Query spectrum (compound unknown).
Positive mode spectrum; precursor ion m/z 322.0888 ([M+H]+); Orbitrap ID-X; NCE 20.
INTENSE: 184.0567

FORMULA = C16H13F2NO4
SMILES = O=C(NCCOc1ccc2c(c1)OCO2)c1c(F)cccc1F
